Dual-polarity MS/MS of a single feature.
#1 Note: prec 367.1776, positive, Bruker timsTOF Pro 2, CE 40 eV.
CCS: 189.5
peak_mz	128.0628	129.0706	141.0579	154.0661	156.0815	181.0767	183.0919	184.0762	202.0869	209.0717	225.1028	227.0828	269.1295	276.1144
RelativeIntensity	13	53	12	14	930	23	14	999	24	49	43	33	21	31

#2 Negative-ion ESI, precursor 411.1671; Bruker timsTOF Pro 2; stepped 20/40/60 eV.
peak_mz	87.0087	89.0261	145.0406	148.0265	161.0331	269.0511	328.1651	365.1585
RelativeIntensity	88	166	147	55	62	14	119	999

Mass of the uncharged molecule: 366.1703 from 367.1776 as [M+H]+, 366.1689 from 411.1671 as [M+HCOO]-.
Formula	C20H22N4O3
Fragments	from the [M+H]+ precursor, 227.0828 C13H11N2O2+, 225.1028 C14H13N2O+, 209.0717 C13H9N2O+, 184.0762 C12H10NO+, 156.0815 C11H10N+
Smiles	CCc1nnc(C2CC(O)CN2C(=O)c2cc3cc(C)ccc3nc2C)o1
